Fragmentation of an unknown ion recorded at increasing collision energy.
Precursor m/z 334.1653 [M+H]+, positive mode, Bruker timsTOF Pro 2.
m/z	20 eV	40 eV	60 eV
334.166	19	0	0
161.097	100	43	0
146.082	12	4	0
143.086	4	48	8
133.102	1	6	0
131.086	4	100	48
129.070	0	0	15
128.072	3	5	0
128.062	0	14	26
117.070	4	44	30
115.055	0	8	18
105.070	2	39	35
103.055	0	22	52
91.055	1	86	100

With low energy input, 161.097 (C11H13O+) is the prominent product ion; with high energy input, 91.055 (C7H7+) is.
1. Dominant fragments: 161.097 C11H13O+, 146.082 C6H12NO3+, 143.086 C11H11+, 131.086 C10H11+, 129.070 C10H9+, 128.062 C10H8+, 117.070 C9H9+, 115.055 C9H7+
2. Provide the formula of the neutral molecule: C18H23NO5
3. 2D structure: O=C(O)CC1CN(C(=O)C2(c3ccccc3)CCOCC2)CCO1
